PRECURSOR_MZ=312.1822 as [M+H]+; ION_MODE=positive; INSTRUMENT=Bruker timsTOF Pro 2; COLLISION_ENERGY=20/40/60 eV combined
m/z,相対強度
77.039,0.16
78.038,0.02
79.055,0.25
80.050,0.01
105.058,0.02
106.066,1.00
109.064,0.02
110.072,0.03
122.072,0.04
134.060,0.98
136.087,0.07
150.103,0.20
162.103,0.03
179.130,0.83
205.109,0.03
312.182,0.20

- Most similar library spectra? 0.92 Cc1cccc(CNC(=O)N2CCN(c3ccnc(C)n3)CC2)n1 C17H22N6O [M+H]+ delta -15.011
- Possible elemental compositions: C17H21N5O (+1.0 ppm), C13H26FNO6 (+1.6 ppm), C15H26N3O2P (-4.3 ppm), C16H26ClN3O (-4.9 ppm), C16H25NO5 (+5.3 ppm); 20 CHNOPSFCl formulas within 10 ppm
- Which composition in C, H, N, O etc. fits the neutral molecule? C17H21N5O
- Which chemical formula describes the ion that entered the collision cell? C17H22N5O+
- Major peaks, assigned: 205.109 C10H13N4O+; 179.130 C9H15N4+; 150.103 C8H12N3+; 136.087 C7H10N3+; 134.060 C8H8NO+; 122.072 C6H8N3+; 106.066 C7H8N+; 77.039 C6H5+
- Structure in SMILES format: Nc1nccc(C2CCCN(C(=O)c3cc[nH]c3C3CC3)C2)n1
